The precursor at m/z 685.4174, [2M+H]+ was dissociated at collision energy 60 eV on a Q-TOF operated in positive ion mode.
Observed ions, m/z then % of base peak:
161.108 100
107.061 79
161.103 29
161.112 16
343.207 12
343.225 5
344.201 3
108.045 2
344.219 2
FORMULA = C19H26N4O2
FRAGMENTS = 161.108 C10H13N2+; 107.061 C6H7N2+
SMILES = CN(C(=O)c1cc(C(C)(C)C)on1)C1CCN(c2ccccn2)CC1
